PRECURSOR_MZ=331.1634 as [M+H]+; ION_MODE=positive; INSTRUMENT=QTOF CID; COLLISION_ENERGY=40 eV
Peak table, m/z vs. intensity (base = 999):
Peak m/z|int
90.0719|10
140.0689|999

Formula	C16H21F3N2O2
Fragments	140.0689 C5H9F3N+
Smiles	CC(C(=O)N1Cc2ccccc2OCC1C)N(C)CC(F)(F)F
Name	2-[methyl(2,2,2-trifluoroethyl)amino]-1-(3-methyl-2,3,4,5-tetrahydro-1,4-benzoxazepin-4-yl)propan-1-one
